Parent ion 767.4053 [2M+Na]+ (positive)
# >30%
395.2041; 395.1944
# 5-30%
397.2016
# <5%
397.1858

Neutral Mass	372.2083
Formula	C18H32N2O4S
Instrument	Bruker timsTOF Pro 2
Collision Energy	20 eV
